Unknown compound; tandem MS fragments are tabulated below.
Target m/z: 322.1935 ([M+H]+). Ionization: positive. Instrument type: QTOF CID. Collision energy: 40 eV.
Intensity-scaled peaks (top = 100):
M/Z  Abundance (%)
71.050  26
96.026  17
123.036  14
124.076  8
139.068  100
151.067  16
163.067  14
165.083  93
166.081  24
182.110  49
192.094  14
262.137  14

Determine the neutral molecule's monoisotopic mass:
321.1853
Proposed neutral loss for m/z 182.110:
C8H12O2
Empirical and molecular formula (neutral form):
C17H24FN3O2
Total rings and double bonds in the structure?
7
Enter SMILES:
O(C(C)C)C1(C(=O)N2CCN(c3cccc(F)n3)CC2)CCC1
